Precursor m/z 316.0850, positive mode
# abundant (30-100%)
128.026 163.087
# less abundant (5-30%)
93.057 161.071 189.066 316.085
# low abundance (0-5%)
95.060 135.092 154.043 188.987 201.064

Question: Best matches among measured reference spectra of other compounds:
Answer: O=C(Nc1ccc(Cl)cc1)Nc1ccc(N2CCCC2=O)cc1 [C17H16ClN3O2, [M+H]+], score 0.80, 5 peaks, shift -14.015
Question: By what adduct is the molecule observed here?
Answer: [M+H]+
Question: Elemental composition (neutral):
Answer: C16H14ClN3O2
Question: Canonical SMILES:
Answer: CN1C(=O)Cc2cc(NC(=O)Nc3cccc(Cl)c3)ccc21
Question: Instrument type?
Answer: Orbitrap ID-X
Question: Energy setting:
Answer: NCE 30
